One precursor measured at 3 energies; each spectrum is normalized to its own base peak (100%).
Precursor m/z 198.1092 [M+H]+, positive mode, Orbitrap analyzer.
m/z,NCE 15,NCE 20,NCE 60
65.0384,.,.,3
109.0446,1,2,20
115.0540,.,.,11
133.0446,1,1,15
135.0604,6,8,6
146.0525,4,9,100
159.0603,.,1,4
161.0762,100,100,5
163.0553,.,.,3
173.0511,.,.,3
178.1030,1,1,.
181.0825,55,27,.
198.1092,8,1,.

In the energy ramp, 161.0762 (C11H10F+) starts as the base peak and 146.0525 (C10H7F+) ends as it.
1. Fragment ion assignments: 181.0825 C11H11F2+; 161.0762 C11H10F+; 146.0525 C10H7F+; 109.0446 C7H6F+
2. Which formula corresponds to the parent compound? C11H13F2N
3. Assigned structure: NCC(=CF)CCc1ccc(F)cc1
4. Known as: Mofegiline
